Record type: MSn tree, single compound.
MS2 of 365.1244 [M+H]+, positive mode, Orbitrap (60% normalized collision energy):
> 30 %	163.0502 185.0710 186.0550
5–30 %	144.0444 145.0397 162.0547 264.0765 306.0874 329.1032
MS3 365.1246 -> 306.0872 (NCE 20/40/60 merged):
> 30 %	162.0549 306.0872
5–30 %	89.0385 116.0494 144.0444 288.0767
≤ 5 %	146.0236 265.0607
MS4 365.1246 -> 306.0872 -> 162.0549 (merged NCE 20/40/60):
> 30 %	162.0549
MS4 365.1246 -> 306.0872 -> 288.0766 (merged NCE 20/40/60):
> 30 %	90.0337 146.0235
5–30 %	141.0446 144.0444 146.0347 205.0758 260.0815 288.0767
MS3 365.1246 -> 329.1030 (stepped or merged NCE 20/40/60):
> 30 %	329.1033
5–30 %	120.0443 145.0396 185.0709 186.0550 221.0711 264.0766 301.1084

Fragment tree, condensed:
C19H17N4O4+ -(H4O2)-> C19H13N4O2+
{"formula": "C19H16N4O4", "class": "Benzoic acids and derivatives", "smiles": "Cc1cc(Nc2ccccc2C(=O)O)nc(Nc2ccc(C(=O)O)cc2)n1", "name": "Bisanilinopyrimidine, 3k"}
